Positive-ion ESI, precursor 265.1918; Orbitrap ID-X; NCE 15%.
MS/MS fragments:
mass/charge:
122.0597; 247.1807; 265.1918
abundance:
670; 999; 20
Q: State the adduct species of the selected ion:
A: [M+H]+
Q: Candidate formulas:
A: C8H24N8S (+0.2 ppm), C12H25FN2O3 (-1.5 ppm), C15H24N2O2 (+2.8 ppm); 5 CHNOPSFCl formulas within 5 ppm
Q: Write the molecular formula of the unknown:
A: C15H24N2O2
Q: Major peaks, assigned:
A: 247.1807 C15H23N2O+; 122.0597 C7H8NO+
Q: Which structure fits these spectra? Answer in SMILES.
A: C1CCCCCC1(O)CNC(=O)c1ccc(C)n1C
